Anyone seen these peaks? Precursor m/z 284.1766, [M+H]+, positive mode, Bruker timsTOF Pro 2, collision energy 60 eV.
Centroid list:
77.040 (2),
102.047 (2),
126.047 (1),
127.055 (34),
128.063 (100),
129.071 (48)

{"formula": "C17H21N3O", "name": "11-[(5-tert-butyl-1,2,4-oxadiazol-3-yl)methyl]-11-azatricyclo[6.2.1.0,2,7]undeca-2,4,6-triene", "smiles": "c1cccc2c1C1CCC2N1Cc1noc(C(C)(C)C)n1"}
